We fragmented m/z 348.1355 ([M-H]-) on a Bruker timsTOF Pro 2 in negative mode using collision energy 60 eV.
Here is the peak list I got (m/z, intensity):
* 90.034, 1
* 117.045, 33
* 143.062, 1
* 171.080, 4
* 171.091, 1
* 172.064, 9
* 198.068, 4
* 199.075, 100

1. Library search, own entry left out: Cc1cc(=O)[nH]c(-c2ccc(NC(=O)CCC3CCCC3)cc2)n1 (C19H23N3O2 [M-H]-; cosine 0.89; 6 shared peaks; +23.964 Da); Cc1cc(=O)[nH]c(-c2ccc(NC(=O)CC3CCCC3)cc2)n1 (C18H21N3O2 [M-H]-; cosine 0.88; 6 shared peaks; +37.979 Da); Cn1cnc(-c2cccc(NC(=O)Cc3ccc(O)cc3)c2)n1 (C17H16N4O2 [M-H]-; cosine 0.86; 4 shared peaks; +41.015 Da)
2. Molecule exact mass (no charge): 349.1426
3. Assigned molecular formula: C20H19N3O3
4. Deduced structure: COc1ccc(CC(=O)Nc2ccc(-c3nc(C)cc(=O)[nH]3)cc2)cc1
